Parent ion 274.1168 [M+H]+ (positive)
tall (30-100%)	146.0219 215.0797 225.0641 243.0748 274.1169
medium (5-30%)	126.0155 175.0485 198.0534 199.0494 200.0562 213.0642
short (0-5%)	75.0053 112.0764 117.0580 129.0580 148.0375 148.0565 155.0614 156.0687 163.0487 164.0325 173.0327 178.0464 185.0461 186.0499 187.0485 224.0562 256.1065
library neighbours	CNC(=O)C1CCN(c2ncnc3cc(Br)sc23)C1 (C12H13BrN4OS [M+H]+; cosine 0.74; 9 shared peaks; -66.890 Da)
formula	C12H14F3N3O
precursor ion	C12H15F3N3O+
neutral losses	CH5N (methylamine) to 243.0748
smiles	CNC(=O)C1CCN(c2cc(C(F)(F)F)ccn2)C1
name	N-methyl-1-[4-(trifluoromethyl)pyridin-2-yl]pyrrolidine-3-carboxamide
instrument	Bruker timsTOF Pro 2
collision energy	20/40/60 eV combined
ccs	156.9
